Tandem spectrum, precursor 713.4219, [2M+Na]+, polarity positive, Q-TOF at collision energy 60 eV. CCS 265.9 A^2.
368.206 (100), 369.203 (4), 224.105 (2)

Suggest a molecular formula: C18H27N5O2
Which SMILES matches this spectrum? CC(O)CN1CCN(C(=O)c2cnc3c(cnn3C(C)C)c2)C(C)C1
